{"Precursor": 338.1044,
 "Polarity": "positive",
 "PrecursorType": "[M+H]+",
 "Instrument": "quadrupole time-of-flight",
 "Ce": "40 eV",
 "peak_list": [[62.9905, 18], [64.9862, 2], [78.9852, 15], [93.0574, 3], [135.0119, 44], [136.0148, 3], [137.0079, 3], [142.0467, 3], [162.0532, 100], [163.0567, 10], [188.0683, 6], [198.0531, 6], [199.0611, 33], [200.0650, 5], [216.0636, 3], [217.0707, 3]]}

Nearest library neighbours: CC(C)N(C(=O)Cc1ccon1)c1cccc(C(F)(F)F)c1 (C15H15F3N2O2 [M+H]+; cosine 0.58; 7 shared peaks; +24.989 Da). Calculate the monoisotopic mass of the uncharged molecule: 337.0959. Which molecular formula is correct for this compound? C14H18F3NO3S. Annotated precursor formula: C14H19F3NO3S+. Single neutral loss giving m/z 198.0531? C4H12O3S. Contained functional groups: amide; sulfone; benzene ring; trifluoromethyl. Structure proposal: CC(C)N(C(=O)C(C)S(C)(=O)=O)c1cccc(C(F)(F)F)c1.
